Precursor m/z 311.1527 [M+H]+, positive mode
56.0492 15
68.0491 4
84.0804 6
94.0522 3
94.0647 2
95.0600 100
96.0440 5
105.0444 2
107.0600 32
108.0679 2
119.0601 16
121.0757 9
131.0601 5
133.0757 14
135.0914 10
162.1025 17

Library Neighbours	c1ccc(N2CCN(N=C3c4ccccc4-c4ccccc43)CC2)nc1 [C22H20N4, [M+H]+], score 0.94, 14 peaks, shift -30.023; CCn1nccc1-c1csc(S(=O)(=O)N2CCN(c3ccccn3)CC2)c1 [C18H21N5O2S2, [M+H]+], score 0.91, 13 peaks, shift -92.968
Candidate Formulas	C9H23ClN8S (-0.2 ppm), C11H20F2N4O4 (+0.5 ppm), C14H22N4O2S (-3.0 ppm), C14H28ClO3P (-3.3 ppm), C14H19F5N2 (-4.6 ppm); 15 CHNOPSFCl formulas within 5 ppm
Formula	C14H22N4O2S
Fragments	162.1025 C9H12N3+, 135.0914 C8H11N2+, 133.0757 C8H9N2+, 121.0757 C7H9N2+, 119.0601 C7H7N2+, 107.0600 C6H7N2+, 95.0600 C5H7N2+, 56.0492 C3H6N+
Smiles	O=S(=O)(N1CCCCC1)N1CCN(c2ccccn2)CC1
Instrument	Orbitrap ID-X
Collision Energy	NCE 60%
